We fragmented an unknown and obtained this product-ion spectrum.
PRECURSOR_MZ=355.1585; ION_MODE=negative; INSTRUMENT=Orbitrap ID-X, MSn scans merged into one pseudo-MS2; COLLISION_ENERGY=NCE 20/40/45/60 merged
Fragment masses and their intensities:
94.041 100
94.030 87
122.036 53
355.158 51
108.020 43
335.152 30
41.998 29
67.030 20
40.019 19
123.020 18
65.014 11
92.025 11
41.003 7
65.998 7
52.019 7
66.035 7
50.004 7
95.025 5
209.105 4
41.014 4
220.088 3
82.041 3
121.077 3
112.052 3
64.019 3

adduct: [M-H]-
formula: C16H22F2N4O3
smiles: N(C(=O)C1CCC(F)(F)CC1)c1ccn(CC(=O)N2CCOCC2)n1
